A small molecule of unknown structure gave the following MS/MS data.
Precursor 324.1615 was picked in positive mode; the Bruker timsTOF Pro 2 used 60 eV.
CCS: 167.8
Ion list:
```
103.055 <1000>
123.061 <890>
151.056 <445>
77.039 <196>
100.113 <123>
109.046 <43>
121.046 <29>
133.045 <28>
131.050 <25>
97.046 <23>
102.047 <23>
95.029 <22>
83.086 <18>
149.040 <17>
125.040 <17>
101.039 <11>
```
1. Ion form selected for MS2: [M+H]+
2. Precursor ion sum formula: C17H23FNO4+
3. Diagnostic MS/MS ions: 109.046 = fluorobenzyl
4. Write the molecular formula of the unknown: C17H22FNO4
5. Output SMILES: CCC(CC)(CNC(=O)C1COc2cc(F)ccc2C1)C(=O)O
